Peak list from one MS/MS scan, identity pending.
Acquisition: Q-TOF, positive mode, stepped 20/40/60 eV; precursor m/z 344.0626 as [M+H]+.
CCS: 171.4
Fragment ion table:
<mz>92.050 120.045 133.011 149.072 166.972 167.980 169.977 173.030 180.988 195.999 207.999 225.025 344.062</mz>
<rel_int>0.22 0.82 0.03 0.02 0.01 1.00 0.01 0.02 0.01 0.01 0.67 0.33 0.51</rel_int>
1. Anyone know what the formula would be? C17H14ClN3OS
2. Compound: N-{[4-(4-chlorophenyl)-1,3-thiazol-2-yl]methyl}-2-(pyridin-3-yl)acetamide
3. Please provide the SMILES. O=C(Cc1cccnc1)NCc1nc(-c2ccc(Cl)cc2)cs1
